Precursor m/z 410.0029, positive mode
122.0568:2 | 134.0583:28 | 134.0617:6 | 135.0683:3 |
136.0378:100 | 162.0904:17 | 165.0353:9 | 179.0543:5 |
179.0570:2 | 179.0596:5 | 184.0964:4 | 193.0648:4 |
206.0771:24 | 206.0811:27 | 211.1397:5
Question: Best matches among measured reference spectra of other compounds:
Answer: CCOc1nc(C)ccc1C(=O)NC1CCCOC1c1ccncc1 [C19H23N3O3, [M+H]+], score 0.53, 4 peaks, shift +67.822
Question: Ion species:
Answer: [M+Na]+
Question: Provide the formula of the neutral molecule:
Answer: C15H18BrNO4S
Question: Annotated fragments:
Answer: 206.0771 C9H13NNaO3+, 184.0964 C9H14NO3+, 179.0596 C6H13NO3S+, 179.0543 C10H11OS+, 136.0378 C5H7NNaO2+, 135.0683 C8H9NO+, 134.0617 C5H12NOS+, 134.0583 C6H9NNaO+
Question: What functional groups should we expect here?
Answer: carboxylic acid, amide, benzene ring, pyrrolidine, aryl bromide
Question: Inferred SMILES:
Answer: C(CCS(=O)c1ccc(Br)cc1)C(=O)N1CCC(C(=O)O)C1
Question: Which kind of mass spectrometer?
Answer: Bruker timsTOF Pro 2
Question: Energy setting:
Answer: 40 eV
Question: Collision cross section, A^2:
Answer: 184.1
